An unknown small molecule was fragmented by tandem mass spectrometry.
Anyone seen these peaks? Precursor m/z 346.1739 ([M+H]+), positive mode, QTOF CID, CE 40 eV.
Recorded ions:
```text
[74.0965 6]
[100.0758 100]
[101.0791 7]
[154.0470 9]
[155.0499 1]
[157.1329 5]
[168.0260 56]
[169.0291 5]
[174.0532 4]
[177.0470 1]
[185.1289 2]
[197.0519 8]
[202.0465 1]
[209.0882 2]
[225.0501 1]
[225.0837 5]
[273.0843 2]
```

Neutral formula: C16H22F3N3O2
Please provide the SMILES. CCN(CC(=O)Nc1ccccc1C(F)(F)F)C(=O)N(C)C(C)C
